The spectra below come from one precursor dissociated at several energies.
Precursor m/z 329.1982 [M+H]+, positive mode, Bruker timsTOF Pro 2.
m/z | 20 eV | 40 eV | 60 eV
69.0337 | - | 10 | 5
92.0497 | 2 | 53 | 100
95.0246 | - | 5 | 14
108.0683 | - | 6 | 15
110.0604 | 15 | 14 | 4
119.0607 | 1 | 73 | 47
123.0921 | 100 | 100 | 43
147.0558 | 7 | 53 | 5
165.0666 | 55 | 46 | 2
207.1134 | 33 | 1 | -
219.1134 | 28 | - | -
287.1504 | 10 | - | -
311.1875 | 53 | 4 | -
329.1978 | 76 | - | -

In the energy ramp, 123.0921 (C7H11N2+) starts as the base peak and 92.0497 (C6H6N+) ends as it.
FRAGMENTS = 311.1875 C18H23N4O+; 219.1134 C12H15N2O2+; 207.1134 C11H15N2O2+; 165.0666 C8H9N2O2+; 147.0558 C8H7N2O+; 123.0921 C7H11N2+; 119.0607 C7H7N2+; 110.0604 C6H8NO+
FORMULA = C18H24N4O2
SMILES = Cc1cccnc1N(C)C(=O)C1CCOC1c1ccnn1C(C)C
